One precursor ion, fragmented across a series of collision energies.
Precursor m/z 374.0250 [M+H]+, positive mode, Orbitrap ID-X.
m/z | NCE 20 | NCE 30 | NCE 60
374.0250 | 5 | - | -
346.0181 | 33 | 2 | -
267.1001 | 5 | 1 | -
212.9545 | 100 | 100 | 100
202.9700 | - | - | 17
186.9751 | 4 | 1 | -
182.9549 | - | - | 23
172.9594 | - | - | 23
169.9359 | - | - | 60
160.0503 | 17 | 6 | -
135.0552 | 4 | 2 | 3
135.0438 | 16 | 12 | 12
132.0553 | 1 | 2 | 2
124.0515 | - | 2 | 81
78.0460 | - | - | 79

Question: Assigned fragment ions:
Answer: 212.9545 C8H6BrO2+, 172.9594 C6H6BrO+, 135.0438 C8H7O2+, 78.0460 C6H6+
Question: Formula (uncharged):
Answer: C15H12BrN5O2
Question: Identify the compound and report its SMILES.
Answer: COc1ccc(Br)c(C(=O)Nc2cccc(-c3nn[nH]n3)c2)c1
